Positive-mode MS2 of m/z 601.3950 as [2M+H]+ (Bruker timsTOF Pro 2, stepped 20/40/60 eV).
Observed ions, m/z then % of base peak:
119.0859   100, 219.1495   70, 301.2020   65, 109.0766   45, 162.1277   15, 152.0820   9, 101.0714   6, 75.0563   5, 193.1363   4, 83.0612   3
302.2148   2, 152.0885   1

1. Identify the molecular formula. C17H24N4O
2. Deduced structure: Cc1ccc(C(C)N(C)C(=O)NC(C)c2cnn(C)c2)cc1
